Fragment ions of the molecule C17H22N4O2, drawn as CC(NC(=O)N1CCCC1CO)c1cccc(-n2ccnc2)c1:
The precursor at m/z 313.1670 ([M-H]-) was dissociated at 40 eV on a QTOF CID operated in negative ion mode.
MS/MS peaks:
moz:67.0309 ab:84 ann:C3H3N2- / moz:82.0656 ab:34 ann:C5H8N- / moz:98.0599 ab:65 ann:C5H8NO- / moz:143.0619 ab:999 ann:C9H7N2- / moz:197.0593 ab:222
Ion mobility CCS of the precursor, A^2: 180.3
